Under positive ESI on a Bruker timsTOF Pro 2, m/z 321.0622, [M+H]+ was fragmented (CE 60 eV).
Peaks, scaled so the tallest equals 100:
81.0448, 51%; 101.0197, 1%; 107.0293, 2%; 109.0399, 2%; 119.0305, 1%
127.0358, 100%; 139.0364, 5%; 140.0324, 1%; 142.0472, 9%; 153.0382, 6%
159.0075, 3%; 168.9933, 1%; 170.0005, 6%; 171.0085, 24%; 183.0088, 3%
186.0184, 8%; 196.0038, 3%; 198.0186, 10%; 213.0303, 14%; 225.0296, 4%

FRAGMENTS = 225.0296 C10H7F2N2S+; 213.0303 C9H7F2N2S+; 198.0186 C9H6F2NS+; 196.0038 C9H4F2NS+; 81.0448 C4H5N2+
FORMULA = C14H10F2N4OS
GROUPS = amide; benzene ring; pyrazole; thiazole; aryl fluoride
SMILES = O=C(Cn1cccn1)Nc1nc(-c2ccc(F)c(F)c2)cs1
